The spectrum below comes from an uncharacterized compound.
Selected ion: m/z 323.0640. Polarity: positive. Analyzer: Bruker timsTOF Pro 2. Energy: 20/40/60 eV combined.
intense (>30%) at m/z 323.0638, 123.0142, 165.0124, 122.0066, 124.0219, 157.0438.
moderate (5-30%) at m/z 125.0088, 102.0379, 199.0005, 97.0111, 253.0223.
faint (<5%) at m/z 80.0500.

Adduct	[M+H]+
Formula	C13H14N4O2S2
Groups	thioether; thiophene
Smiles	Cc1ccsc1-c1nnc(SCc2noc(C(C)C)n2)o1
